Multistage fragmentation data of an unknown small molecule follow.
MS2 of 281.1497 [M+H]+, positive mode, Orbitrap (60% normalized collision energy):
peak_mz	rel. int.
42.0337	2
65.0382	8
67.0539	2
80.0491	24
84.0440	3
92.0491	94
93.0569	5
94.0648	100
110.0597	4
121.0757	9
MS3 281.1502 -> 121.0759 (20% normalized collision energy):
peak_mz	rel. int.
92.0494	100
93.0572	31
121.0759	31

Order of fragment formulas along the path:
C14H21N2O4+ -(C7H12O4)-> C7H9N2+
- Composition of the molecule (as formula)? C14H20N2O4
- Deduced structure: CC(C)(C)OC(=O)N(CCC(=O)O)Cc1cccnc1
